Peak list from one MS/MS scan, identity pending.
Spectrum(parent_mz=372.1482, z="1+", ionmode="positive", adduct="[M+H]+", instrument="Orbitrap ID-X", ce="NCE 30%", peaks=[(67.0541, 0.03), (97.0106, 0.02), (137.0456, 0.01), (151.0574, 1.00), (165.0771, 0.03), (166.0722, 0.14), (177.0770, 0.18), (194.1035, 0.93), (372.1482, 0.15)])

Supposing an [M+H]+ ion, M works out to 372.1482 - 1.0073 = 371.1409 Da.
40 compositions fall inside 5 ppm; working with C18H21N5O2S (-1.8 ppm; RDBE 11).
Taking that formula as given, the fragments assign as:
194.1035 C8H12N5O+, loss of C10H10OS
177.0770 C8H9N4O+, loss of C10H13NOS
166.0722 C6H8N5O+, loss of C12H14OS
165.0771 C7H9N4O+, loss of C11H13NOS
151.0574 C9H11S+, loss of C9H11N5O2
Annotation: c1cn2c(CNC(=O)C3(c4cccs4)CCCC3)nnc2c(OCC)n1, C18H21N5O2S
